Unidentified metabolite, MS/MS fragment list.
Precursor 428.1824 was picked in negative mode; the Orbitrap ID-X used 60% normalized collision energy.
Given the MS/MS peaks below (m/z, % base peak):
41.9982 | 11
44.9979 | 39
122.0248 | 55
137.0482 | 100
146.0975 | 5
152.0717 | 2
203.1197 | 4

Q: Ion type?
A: [M+HCOO]-
Q: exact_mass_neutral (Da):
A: 383.1845
Q: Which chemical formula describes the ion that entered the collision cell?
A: C22H26N3O6-
Q: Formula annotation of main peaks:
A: 137.0482 C7H7NO2-; 122.0248 C6H4NO2-; 41.9982 CNO-
Q: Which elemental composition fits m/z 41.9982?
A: CNO-
Q: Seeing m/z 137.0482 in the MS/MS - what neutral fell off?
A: C15H19N2O4
Q: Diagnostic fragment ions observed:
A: 41.9982 = cyanate
Q: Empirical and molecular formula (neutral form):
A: C21H25N3O4
Q: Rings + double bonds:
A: 11
Q: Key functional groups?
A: lactam, methoxy, urea, benzene ring
Q: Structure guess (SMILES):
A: N(CC1CC(=O)N(c2ccc(C)cc2)C1)C(=O)Nc1ccc(OC)c(OC)c1
